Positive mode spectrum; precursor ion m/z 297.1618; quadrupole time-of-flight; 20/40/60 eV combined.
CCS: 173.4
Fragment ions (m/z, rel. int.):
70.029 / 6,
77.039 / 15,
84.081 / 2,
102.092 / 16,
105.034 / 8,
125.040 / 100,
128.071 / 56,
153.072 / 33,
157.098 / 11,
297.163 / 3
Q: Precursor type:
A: [M+H]+
Q: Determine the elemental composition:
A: C15H21FN2O3
Q: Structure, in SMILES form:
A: Fc1cc(CNC(=O)N2CCOC(C)C2)ccc1OCC
